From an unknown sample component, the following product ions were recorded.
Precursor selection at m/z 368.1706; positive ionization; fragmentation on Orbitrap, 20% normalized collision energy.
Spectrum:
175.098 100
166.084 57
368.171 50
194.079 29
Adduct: [M+H]+
Precursor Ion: C17H21F3N5O+
Formula: C17H20F3N5O
Rdbe: 9
Smiles: Cn1cnc(-c2cccc(NC(=O)C3CCCN(CC(F)(F)F)C3)c2)n1
